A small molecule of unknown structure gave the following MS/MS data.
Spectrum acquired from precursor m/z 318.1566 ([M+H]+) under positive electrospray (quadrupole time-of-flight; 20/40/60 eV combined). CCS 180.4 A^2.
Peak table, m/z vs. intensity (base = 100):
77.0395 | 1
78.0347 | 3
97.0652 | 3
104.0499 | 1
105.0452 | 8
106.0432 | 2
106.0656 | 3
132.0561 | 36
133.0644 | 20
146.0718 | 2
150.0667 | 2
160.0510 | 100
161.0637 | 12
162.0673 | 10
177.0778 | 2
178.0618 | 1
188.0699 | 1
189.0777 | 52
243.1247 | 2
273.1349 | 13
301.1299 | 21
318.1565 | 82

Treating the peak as [M+H]+ leaves a neutral of 318.1566 - 1.0073 = 317.1493 Da.
Within 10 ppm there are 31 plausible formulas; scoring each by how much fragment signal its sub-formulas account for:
C15H19N5O3 +1.7 ppm, 95%
C13H24N3O4P -3.5 ppm, 48%
C13H16FN9 -6.1 ppm, 90%
C15H19F4N3 -6.9 ppm, 90%
The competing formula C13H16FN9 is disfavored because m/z 273.1349, explained by C15H19N5O3 as C14H17N4O2+, is not a subformula ion of it.
Best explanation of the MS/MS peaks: C15H19N5O3 (+1.7 ppm, RDBE 9).
Reading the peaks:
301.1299 C15H17N4O3+, loss of ammonia (H3N)
273.1349 C14H17N4O2+, loss of formamide (or NH3 + CO) (CH3NO)
189.0777 C9H9N4O+, loss of C6H11NO2
162.0673 C8H8N3O+, loss of C7H12N2O2
160.0510 C8H6N3O+, loss of C7H14N2O2
132.0561 C7H6N3+, loss of C8H14N2O3
105.0452 C6H5N2+, loss of C9H15N3O3
Substructure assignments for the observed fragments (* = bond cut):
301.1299 *C(=O)C1(CNC(=O)c2cnc3n[nH]c(C)c3c2)CCOCC1
273.1349 *C1(CNC(=O)c2cnc3n[nH]c(C)c3c2)CCOCC1
189.0777 *CNC(=O)c1cnc2n[nH]c(C)c2c1
162.0673 *C(=O)c1cnc2n[nH]c(C)c2c1
Note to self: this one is c1(C(=O)NCC2(C(N)=O)CCOCC2)cnc2n[nH]c(C)c2c1, C15H19N5O3.
